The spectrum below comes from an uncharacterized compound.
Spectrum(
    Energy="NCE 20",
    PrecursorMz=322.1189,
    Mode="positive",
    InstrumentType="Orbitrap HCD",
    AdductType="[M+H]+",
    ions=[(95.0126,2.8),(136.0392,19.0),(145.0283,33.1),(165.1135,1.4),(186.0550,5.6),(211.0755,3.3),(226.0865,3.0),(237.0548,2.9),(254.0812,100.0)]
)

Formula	C18H15N3O3
Smiles	O=C(NCC(c1ccco1)n1cccn1)c1cc2ccccc2o1
